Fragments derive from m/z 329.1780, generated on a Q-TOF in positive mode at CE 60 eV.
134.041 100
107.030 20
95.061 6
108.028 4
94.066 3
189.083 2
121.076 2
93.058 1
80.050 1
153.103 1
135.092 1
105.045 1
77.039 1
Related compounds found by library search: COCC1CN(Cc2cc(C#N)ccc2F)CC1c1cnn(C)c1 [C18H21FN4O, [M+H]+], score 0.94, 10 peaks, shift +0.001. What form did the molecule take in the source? [M+H]+. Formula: C18H21FN4O. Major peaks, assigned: 134.041 C8H5FN+; 107.030 C7H4F+. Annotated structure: COCC1CN(Cc2ccc(F)cc2C#N)CC1c1cnn(C)c1.
